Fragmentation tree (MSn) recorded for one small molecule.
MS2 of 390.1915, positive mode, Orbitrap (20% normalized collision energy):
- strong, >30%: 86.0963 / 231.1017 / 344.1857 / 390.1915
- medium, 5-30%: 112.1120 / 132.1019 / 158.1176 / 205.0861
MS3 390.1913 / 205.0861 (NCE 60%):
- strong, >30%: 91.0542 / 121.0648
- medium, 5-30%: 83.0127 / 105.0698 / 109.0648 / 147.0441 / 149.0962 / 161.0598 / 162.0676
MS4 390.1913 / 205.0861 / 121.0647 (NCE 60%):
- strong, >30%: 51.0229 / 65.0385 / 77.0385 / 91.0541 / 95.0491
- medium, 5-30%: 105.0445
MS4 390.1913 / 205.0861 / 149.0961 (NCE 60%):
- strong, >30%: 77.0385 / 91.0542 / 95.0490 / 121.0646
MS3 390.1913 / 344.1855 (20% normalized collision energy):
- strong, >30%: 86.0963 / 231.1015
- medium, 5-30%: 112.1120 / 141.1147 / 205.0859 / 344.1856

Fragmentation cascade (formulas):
C21H28NO6+, minus C9H15NO3 gives C12H13O3+, minus C4H4O2 gives C8H9O+
C21H28NO6+, minus C9H15NO3 gives C12H13O3+, minus C2O2 gives C10H13O+
C21H28NO6+, minus CH2O2 gives C20H26NO4+
Question: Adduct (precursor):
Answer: [M+H]+
Question: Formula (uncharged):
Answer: C21H27NO6
Question: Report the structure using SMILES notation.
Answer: Cc1c(C)c2ccc(OC(C)C(=O)NC(CC(C)C)C(=O)O)c(C)c2oc1=O
